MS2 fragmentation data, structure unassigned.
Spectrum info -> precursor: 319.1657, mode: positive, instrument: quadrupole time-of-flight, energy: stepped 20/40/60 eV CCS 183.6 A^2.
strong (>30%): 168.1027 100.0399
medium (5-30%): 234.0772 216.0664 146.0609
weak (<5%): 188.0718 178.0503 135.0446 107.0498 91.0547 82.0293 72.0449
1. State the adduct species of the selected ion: [M+H]+
2. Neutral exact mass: 318.1580
3. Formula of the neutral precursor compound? C17H22N2O4
4. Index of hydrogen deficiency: 8
5. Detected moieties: carboxylic acid, amide, benzene ring
6. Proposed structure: Cc1ccc(C(=O)O)cc1NC(=O)CCC(=O)NC1CCCC1
